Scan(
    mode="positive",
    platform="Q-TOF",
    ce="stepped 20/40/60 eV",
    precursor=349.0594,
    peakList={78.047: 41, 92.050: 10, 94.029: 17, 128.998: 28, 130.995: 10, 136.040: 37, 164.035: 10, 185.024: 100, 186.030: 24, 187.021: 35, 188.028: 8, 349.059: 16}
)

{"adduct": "[M+H]+", "formula": "C16H13ClN2O5", "smiles": "O=C(Cc1ccccc1[N+](=O)[O-])Nc1cc2c(cc1Cl)OCCO2"}
